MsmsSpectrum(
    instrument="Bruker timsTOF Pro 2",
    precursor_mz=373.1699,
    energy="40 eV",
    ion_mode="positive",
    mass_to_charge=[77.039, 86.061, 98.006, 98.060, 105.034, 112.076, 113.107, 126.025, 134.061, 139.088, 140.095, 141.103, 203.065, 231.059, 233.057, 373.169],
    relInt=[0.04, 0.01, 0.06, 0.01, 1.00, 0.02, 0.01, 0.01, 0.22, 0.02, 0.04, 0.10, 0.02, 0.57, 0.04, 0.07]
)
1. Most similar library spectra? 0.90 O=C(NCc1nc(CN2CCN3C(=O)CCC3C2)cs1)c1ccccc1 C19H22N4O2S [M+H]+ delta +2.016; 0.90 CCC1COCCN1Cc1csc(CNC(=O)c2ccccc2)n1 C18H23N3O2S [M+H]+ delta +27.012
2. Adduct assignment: [M+H]+
3. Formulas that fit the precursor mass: C19H24N4O2S (+1.7 ppm), C14H22F2N8S (-8.1 ppm), C19H29FO2S2 (+8.9 ppm); 84 CHNOPSFCl formulas within 10 ppm
4. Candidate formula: C19H24N4O2S
5. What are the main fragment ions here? 231.059 C12H11N2OS+, 141.103 C7H13N2O+, 140.095 C7H12N2O+, 134.061 C8H8NO+, 105.034 C7H5O+, 98.006 C4H4NS+, 77.039 C6H5+
6. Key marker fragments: 105.034 = benzoyl; 77.039 = phenyl
7. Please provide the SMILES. O=C(NCc1nc(CN2CCN3CCOCC3C2)cs1)c1ccccc1
